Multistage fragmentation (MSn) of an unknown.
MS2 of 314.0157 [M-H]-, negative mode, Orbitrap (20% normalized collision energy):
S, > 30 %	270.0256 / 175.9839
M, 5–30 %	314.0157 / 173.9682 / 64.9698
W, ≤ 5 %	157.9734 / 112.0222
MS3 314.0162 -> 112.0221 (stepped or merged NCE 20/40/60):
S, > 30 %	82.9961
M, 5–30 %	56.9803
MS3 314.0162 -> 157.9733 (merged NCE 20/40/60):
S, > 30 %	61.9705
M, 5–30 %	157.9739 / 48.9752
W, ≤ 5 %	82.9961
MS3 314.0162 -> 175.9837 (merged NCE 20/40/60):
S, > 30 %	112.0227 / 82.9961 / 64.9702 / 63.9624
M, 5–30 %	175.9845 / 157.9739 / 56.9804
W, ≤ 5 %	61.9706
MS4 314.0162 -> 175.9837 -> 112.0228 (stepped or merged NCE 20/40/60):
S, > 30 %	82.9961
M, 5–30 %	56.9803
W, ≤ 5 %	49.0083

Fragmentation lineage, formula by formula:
C12H12NO5S2- -(C7H6O5S)-> C5H6NS-
C12H12NO5S2- -(C7H8O4)-> C5H4NOS2-
C12H12NO5S2- -(C7H6O3)-> C5H6NO2S2- -(O2S)-> C5H6NS-
Q: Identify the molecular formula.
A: C12H13NO5S2
Q: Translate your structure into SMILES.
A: Cc1oc(C)c(S(=O)(=O)NCc2ccsc2)c1C(=O)O
